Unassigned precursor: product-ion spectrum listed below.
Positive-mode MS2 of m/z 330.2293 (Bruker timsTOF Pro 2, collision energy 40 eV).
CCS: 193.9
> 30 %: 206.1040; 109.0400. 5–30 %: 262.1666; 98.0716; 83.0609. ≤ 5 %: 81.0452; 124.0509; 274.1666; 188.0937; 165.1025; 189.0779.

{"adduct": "[M+H]+", "formula": "C18H27N5O", "smiles": "Cc1c(NC(=O)c2cnn(C(C)(C)C)c2C)cnn1C1CCCC1"}
